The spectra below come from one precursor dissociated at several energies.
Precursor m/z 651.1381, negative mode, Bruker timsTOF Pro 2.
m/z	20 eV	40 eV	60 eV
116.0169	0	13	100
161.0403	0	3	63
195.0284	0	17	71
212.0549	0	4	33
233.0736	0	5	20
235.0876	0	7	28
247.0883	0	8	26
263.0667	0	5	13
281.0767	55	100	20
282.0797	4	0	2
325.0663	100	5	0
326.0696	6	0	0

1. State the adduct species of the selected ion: [2M-H]-
2. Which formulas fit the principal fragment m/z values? 325.0663 C14H14FN2O4S-, 281.0767 C13H14FN2O2S-
3. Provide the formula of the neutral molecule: C14H15FN2O4S
4. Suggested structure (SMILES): CC(NC(=O)CN1CSCC1=O)(C(=O)O)c1ccc(F)cc1
